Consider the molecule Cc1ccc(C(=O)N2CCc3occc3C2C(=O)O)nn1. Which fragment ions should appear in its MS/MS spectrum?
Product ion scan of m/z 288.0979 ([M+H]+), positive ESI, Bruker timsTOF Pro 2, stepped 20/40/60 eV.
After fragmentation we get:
77.039 201
79.055 112
95.013 100
95.050 120
105.034 236
109.029 103
121.040 278
123.045 203
150.067 638
151.040 999
242.093 563
288.098 178
